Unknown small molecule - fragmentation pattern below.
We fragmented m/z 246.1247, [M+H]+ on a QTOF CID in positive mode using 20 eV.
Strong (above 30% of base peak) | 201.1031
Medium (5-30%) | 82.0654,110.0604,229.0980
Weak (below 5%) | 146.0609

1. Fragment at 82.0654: C5H8N+
2. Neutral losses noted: H3N (ammonia) to 229.0980; CH3NO (formamide (or NH3 + CO)) to 201.1031
3. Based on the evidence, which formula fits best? C13H15N3O2
4. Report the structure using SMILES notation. N#Cc1ccccc1OCCNC1(C(N)=O)CC1
